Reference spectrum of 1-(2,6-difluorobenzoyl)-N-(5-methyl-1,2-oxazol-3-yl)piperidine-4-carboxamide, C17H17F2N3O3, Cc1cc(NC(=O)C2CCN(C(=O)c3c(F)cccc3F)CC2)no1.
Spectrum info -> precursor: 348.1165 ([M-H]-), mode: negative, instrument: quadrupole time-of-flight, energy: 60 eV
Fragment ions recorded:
82.0293 2
92.0502 6
93.0147 100
96.0332 43
113.0208 32
230.0602 5
292.0901 10
CCS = 187.1
